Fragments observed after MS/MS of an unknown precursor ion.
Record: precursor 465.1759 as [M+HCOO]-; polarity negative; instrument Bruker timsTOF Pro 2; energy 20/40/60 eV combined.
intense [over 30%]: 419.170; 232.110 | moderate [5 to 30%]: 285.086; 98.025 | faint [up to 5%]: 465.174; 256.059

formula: C21H23F3N4O2
smiles: Cn1ncc2c1CCCC2NC(=O)C1CC(=O)N(Cc2cccc(C(F)(F)F)c2)C1
